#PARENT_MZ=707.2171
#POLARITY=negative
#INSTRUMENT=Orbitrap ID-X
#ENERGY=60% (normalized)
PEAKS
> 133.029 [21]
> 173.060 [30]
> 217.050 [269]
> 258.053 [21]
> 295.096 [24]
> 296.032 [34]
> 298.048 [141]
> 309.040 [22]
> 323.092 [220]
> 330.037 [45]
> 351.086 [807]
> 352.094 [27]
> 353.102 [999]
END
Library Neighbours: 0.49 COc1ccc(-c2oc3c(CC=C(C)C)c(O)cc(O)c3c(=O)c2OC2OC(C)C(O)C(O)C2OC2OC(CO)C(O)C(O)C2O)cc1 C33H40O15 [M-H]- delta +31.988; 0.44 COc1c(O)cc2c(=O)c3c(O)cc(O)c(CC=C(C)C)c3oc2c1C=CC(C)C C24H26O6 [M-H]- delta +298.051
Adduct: [M+HCOO]-
Formula: C32H38O15
Precursor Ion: C33H39O17-
Fragments: 353.102 C20H17O6-; 351.086 C20H15O6-; 323.092 C19H15O5-
Class: Phenylpropanoids and polyketides / Flavonoids
Np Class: Shikimates and Phenylpropanoids > Flavonoids > Flavonols
Smiles: C1(Oc2c(-c3ccc(O)cc3)oc3c(CC=C(C)C)c(OC4OC(CO)C(O)C(O)C4O)cc(O)c3c2=O)OC(C)C(O)C(O)C1O
Name: Epimedoside A
